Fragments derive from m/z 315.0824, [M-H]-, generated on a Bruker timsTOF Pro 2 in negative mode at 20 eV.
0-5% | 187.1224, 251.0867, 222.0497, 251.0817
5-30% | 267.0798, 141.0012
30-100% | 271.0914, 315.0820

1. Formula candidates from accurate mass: C13H14F6O2 (-0.4 ppm), C13H17FN2O4S (+1.2 ppm), C12H16N2O8 (-3.1 ppm), C9H17FN2O9 (-6.7 ppm), C11H21ClO8 (-8.9 ppm); 65 CHNOPSFCl formulas within 10 ppm
2. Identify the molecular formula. C13H17FN2O4S
3. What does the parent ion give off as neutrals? CO2 (carbon dioxide) to 271.0914
4. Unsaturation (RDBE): 6
5. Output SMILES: CC(C(=O)O)N1CCN(S(=O)(=O)c2ccccc2F)CC1
